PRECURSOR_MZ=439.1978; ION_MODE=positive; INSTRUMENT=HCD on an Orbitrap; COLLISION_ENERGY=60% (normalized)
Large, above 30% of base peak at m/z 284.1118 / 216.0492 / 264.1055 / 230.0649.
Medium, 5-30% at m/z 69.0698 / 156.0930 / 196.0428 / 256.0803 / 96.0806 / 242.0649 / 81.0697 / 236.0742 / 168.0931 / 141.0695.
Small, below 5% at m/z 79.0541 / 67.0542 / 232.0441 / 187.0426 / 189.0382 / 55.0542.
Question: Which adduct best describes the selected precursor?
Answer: [M+H]+
Question: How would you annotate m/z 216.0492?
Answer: C7H5F3N5+
Question: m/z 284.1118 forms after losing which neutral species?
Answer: C7H10FN3
Question: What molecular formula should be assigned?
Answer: C19H22F4N8
Question: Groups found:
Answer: aniline nitrogen, piperidine, pyrimidine, trifluoromethyl, aryl fluoride
Question: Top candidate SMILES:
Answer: CCc1ncnc(N(C)CC2CCN(c3ccc4nnc(C(F)(F)F)n4n3)CC2)c1F
